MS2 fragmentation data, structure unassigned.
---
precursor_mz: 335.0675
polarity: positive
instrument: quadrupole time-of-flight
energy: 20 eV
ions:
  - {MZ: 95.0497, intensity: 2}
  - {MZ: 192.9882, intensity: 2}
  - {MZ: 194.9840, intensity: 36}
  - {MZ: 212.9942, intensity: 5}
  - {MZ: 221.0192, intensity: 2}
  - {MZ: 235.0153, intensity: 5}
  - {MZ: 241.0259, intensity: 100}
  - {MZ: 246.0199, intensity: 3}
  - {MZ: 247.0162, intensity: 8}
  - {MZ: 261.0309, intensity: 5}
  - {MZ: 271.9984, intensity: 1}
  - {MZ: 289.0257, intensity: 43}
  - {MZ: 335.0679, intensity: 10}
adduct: [M+H]+
neutral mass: 334.0599
formula: C13H13F3N2O3S
rdbe: 7
groups: ester, amide, thiazole, trifluoromethyl, alkyne
smiles: C#CCCCC(=O)Nc1nc(C(=O)OCC)c(C(F)(F)F)s1
